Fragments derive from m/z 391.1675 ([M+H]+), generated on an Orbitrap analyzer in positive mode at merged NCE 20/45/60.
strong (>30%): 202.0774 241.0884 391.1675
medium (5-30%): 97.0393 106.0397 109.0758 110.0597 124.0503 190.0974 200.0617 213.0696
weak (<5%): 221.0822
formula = C21H19FN6O
smiles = O=C(CCNc1c(-c2ccc(F)cc2)nc2cnccn12)NCc1ccccn1
name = 3-{[2-(4-FLUOROPHENYL)IMIDAZO[1,2-A]PYRAZIN-3-YL]AMINO}-N-[(PYRIDIN-2-YL)METHYL]PROPANAMIDE
